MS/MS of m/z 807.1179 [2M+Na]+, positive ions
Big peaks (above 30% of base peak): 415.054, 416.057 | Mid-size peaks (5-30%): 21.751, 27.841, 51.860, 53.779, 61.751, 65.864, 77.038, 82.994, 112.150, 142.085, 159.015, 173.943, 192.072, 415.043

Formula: C15H15F3N2O5S
Smiles: NC(=O)C1CCS(=O)(=O)C12CN(C(=O)c1ccc(C(F)(F)F)c(O)c1)C2
Instrument: Bruker timsTOF Pro 2
Collision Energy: 60 eV
Ccs: 274.1
